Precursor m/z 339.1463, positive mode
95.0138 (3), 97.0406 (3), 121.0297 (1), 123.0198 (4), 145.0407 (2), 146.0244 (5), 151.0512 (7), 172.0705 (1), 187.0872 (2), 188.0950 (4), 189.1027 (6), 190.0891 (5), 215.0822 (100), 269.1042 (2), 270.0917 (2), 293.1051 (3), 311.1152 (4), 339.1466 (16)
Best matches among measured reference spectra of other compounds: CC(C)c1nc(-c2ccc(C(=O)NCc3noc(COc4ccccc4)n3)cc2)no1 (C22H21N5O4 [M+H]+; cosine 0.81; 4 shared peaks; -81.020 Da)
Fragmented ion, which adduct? [M+H]+
Give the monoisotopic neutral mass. 338.1379
Formula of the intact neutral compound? C18H18N4O3
RDBE: 12
Annotated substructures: amide, benzene ring
Give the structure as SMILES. CCn1nc(C(=O)Nc2ccc(-c3nc(C)c(C)o3)cc2)ccc1=O
MS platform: Bruker timsTOF Pro 2
Collision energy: 40 eV
